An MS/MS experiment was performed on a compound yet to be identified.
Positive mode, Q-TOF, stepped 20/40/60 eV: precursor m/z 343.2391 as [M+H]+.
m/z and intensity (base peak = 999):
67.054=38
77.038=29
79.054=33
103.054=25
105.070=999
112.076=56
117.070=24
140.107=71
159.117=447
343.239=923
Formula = C21H30N2O2
Smiles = Cc1ccccc1C1(C(=O)NCC2(N3CCOCC3)CC2)CCCC1
